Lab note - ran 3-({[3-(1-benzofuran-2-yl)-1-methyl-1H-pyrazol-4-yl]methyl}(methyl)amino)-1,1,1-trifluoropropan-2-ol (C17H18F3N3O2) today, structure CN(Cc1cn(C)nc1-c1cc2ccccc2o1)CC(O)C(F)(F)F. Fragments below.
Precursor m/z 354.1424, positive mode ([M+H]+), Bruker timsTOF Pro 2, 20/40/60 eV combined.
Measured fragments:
strong (>30%): 211.087
medium (5-30%): 115.054 168.068 170.061 183.092
weak (<5%): 80.050 129.070 142.065 143.049 144.045 156.081 182.084 184.075
